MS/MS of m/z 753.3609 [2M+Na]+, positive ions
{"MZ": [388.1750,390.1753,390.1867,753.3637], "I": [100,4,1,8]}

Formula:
C20H23N5O2
Fragment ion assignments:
388.1750 C20H23N5NaO2+
MS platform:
Bruker timsTOF Pro 2
Which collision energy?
20 eV
Collision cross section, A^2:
280.5
